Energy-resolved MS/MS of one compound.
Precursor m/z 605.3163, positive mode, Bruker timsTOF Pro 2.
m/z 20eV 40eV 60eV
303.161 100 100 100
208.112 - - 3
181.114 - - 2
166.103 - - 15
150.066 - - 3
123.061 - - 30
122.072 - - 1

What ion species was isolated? [2M+H]+. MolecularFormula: C16H19FN4O. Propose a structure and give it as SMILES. Cc1ccc(F)cc1CN(C)C(=O)C1CCc2nncn2C1. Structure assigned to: N-[(5-fluoro-2-methylphenyl)methyl]-N-methyl-5H,6H,7H,8H-[1,2,4]triazolo[4,3-a]pyridine-6-carboxamide.
